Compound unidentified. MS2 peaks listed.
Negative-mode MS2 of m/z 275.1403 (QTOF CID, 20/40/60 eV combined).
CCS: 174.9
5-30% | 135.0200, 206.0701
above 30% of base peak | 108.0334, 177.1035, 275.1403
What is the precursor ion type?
[M-H]-
Which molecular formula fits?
C15H20N2O3
Propose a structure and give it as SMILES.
C1CC1C(O)C(=O)Nc1ccc(OC2CCCC2)nc1
What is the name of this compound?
N-[6-(cyclopentyloxy)pyridin-3-yl]-2-cyclopropyl-2-hydroxyacetamide
